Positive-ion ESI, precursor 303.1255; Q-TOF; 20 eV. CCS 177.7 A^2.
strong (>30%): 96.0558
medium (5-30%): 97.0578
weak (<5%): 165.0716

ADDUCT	[M+H]+
FORMULA	C15H15FN4O2
GROUPS	urea; benzene ring; pyrimidine; aryl fluoride
SMILES	c12cc(F)ccc1C(NC(=O)Nc1ccncn1)CCCO2
